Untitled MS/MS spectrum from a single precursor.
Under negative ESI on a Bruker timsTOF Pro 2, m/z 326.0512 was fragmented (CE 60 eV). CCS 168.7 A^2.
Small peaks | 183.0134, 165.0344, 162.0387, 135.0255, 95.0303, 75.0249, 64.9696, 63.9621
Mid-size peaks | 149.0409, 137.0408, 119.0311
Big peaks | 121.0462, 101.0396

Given [M-H]-, one obtains M = 326.0512 + 1.0073 = 327.0585 Da.
Taking C14H14FNO5S from the 79 candidates at 10 ppm (+2.5 ppm error, RDBE 8).
Major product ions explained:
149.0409 C9H6FO-, loss of C5H7NO4S
137.0408 C8H6FO-, loss of C6H7NO4S
121.0462 C8H6F-, loss of C6H7NO5S
119.0311 C8H4F-, loss of C6H9NO5S
101.0396 C8H5-, loss of C6H8FNO5S
Assign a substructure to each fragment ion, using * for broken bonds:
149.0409 *c1oc2ccc(F)cc2c1C
137.0408 *c1oc2ccc(F)cc2c1*
Everything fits 2-[N-(prop-2-en-1-yl)-5-fluoro-3-methyl-1-benzofuran-2-sulfonamido]acetic acid, C14H14FNO5S, SMILES C=CCN(CC(=O)O)S(=O)(=O)c1oc2ccc(F)cc2c1C.
